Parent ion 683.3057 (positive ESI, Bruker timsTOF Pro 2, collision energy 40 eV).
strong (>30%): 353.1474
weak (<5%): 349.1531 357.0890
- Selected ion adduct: [2M+Na]+
- Anyone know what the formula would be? C18H22N2O4
